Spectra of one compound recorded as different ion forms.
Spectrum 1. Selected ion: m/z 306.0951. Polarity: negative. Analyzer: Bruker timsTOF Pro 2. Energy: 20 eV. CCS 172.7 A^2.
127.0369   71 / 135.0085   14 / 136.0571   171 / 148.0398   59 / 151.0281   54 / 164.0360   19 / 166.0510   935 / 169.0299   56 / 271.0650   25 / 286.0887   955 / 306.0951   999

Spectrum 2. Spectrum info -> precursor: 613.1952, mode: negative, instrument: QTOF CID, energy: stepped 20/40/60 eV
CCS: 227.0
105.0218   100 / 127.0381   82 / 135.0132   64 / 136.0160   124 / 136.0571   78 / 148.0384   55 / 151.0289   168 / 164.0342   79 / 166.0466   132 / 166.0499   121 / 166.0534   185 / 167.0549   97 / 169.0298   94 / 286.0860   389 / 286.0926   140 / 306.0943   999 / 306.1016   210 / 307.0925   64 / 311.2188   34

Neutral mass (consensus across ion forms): 307.1024 from 306.0951 as [M-H]-, 307.1012 from 613.1952 as [2M-H]-
- Give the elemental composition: C16H15F2NO3
- Formula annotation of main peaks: from the [2M-H]- precursor, 306.0943 C16H14F2NO3-; 166.0499 C8H8NO3-; 166.0466 C9H6F2N-; 136.0160 C7H4O3-; 105.0218 C6H3NO-
- In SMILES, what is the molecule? COc1ccc(C(=O)NCCc2c(F)cccc2F)c(O)c1
